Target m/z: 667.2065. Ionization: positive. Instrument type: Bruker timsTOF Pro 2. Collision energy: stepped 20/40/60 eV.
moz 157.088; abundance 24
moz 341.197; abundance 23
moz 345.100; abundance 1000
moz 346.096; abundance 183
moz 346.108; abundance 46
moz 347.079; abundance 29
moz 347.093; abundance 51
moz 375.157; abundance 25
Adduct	[2M+Na]+
Neutral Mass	322.1100
Formula	C14H18N4O3S
Precursor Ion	C28H36N8NaO6S2+
Smiles	Cc1ccc(S(=O)(=O)NC2CCOC2c2ncn[nH]2)c(C)c1
Name	2,4-dimethyl-N-[(2R,3S)-2-(1H-1,2,4-triazol-5-yl)oxolan-3-yl]benzene-1-sulfonamide
